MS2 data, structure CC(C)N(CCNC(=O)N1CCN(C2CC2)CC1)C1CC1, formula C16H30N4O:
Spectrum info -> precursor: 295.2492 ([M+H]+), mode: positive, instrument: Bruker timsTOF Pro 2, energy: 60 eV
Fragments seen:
67.0542 69; 68.0497 107; 69.0564 53; 70.0286 357; 70.0652 96; 71.0601 123; 80.0494 130; 82.0650 222; 83.0608 59; 84.0807 479; 85.0401 106; 87.0551 337; 97.0774 87; 99.0557 108; 110.0982 55; 113.0713 1000; 125.0725 60; 127.0867 248; 153.1042 56; 196.1453 78
Collision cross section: 176.0
